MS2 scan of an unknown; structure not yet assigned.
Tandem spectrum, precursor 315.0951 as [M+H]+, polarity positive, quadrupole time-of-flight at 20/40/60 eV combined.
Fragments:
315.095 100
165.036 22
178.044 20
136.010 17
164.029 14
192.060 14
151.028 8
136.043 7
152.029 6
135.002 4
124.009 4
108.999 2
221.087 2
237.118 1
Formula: C12H18N4O2S2
Smiles: CCN(CCCNc1ncnc2sccc12)S(C)(=O)=O
Name: N-ethyl-N-[3-({thieno[2,3-d]pyrimidin-4-yl}amino)propyl]methanesulfonamide
